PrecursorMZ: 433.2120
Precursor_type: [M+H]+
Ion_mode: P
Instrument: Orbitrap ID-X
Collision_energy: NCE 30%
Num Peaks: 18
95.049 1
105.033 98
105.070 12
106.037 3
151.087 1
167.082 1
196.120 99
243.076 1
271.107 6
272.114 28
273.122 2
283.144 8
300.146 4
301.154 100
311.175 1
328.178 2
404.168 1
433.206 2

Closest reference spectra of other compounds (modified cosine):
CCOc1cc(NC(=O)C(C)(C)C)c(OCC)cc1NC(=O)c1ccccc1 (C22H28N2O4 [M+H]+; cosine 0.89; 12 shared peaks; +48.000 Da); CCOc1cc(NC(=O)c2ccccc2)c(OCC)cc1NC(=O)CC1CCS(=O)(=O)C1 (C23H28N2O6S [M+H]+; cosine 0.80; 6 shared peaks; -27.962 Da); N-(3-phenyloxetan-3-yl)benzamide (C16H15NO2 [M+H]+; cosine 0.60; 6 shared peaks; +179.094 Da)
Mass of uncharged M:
432.2049
Predicted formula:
C26H28N2O4
Proposed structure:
CCOc1cc(NC(=O)c2ccccc2)c(OCC)cc1NC(=O)CCc1ccccc1
